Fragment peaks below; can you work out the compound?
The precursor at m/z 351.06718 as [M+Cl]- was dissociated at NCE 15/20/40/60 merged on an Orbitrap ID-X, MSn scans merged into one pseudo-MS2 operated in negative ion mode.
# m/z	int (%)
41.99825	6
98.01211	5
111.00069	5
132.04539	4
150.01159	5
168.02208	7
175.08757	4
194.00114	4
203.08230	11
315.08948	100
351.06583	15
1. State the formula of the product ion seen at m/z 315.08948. C17H16ClN2O2-
2. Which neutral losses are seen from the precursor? ClH (hydrogen chloride) to 315.08948
3. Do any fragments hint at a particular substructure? 41.99825 = cyanate
4. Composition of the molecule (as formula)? C17H17ClN2O2
5. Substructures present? amide; benzene ring; aryl chloride
6. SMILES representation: c1c(Cl)cccc1C(=O)NCC(=O)NC(C)c1ccccc1
